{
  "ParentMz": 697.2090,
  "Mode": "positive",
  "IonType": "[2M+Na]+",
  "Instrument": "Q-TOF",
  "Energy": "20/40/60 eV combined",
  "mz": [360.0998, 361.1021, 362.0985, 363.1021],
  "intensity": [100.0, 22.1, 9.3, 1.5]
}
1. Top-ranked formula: C15H19N3O4S
2. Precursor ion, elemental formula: C30H38N6NaO8S2+
